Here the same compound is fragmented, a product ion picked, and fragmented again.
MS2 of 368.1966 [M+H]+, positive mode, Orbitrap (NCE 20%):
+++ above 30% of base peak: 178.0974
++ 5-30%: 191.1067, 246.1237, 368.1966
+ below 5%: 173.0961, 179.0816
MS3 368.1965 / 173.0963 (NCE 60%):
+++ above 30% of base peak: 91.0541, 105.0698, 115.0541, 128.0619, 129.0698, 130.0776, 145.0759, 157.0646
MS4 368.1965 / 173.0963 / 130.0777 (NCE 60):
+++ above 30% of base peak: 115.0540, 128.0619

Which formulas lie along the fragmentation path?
C21H26N3O3+, minus C9H13N3O2 gives C12H13O+, minus C2H3O gives C10H10+
MolecularFormula: C21H25N3O3. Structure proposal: Cc1ccc(OCCCC(=O)N2CCCc3ccc(C(N)=O)nc32)cc1C.
